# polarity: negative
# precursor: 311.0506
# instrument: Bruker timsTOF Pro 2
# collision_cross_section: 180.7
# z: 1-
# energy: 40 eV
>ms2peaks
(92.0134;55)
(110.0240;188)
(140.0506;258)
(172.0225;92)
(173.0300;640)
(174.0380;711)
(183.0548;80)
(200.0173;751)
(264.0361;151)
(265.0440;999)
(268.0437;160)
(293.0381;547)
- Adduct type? [M-H]-
- What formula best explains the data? C16H12N2O3S
- functional_groups: amide; benzene ring; furan; thiophene
- Resolved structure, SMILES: c1cccc(-c2cc(C(N)=O)c(NC(=O)c3ccoc3)s2)c1
